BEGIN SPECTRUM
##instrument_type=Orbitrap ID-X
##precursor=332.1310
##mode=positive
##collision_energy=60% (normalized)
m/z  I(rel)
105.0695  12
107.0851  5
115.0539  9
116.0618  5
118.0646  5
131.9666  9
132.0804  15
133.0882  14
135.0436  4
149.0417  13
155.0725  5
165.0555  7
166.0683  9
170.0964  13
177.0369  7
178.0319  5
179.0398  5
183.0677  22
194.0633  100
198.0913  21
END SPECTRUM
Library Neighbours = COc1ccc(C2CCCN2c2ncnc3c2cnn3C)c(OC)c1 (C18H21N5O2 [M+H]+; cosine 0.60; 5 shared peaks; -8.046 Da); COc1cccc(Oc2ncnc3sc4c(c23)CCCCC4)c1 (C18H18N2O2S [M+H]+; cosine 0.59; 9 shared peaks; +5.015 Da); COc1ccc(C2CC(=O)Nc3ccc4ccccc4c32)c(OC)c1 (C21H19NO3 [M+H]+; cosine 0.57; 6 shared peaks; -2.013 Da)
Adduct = [M+H]+
Neutral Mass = 331.1242
Formula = C18H21NO3S
Smiles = COc1cccc(C(=O)c2c(N)sc3c2CCC(C)C3)c1OC
